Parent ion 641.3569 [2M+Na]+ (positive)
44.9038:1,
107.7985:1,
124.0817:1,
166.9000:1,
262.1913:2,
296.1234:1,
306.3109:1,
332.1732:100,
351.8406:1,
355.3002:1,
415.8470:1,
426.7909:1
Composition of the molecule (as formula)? C19H23N3O
Instrument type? Bruker timsTOF Pro 2
Collision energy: 60 eV
Collision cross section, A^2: 240.8
